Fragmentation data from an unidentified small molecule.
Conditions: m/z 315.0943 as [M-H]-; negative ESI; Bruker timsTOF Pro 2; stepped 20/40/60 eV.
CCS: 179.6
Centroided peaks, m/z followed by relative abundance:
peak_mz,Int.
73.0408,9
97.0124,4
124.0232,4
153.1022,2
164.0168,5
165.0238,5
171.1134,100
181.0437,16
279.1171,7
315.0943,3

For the [M-H]- case the neutral comes to 315.0943 + 1.0073 = 316.1016 Da.
Searched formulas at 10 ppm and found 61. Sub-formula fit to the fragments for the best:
C14H21ClN2O2S +1.1 ppm, 100%
C13H21N2O3PS +1.7 ppm, 95%
C12H20N4O2S2 -3.8 ppm, 95%
C10H14F2N8S -4.6 ppm, 95%
C7H18ClFN8OS +6.0 ppm, 100%
Rather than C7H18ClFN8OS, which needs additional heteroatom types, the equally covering C14H21ClN2O2S is selected (+1.1 ppm, RDBE 5).
Peak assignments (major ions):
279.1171 C14H19N2O2S-, loss of hydrogen chloride (ClH)
181.0437 C8H9N2OS-, loss of C6H11ClO
171.1134 C8H15N2O2-, loss of C6H5ClS
164.0168 C8H6NOS-, loss of C6H14ClNO
124.0232 C6H6NS-, loss of C8H14ClNO2
97.0124 C5H5S-, loss of C9H15ClN2O2
73.0408 C2H5N2O-, loss of C12H15ClOS
Fragment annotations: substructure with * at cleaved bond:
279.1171 *c1ccc(CCNC(=O)CNC(=O)CC(C)(C)C)s1
181.0437 *NCC(=O)NCCc1ccc(*)s1
171.1134 *NC(=O)CNC(=O)CC(C)(C)C
164.0168 *CC(=O)NCCc1ccc(*)s1
Hit: N-({[2-(5-chlorothiophen-2-yl)ethyl]carbamoyl}methyl)-3,3-dimethylbutanamide, C14H21ClN2O2S, CC(C)(C)CC(=O)NCC(=O)NCCc1ccc(Cl)s1
Heads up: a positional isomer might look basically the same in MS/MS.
